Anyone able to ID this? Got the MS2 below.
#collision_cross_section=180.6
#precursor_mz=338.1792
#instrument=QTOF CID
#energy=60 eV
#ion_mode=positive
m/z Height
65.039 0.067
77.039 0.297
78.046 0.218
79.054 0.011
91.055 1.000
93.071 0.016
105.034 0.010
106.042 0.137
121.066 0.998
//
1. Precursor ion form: [M+H]+
2. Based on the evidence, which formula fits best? C18H27NO3S
3. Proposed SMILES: COc1cccc(CS(=O)CC(=O)NC2CCCCCCC2)c1
